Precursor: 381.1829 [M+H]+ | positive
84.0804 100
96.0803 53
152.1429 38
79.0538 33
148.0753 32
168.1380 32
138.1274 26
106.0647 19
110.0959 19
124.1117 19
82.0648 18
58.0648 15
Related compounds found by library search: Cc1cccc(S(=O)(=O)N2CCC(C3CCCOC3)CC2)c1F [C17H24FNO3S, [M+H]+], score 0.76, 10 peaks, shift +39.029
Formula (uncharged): C19H28N2O4S
Elemental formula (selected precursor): C19H29N2O4S+
Main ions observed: 152.1429 C10H18N+, 148.0753 C9H10NO+, 96.0803 C6H10N+, 84.0804 C5H10N+, 79.0538 C6H7+
Please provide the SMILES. CC(=O)Nc1cc(S(=O)(=O)N2CCCC(CC3CCOC3)C2)ccc1C
Instrument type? Orbitrap ID-X
Energy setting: NCE 60%
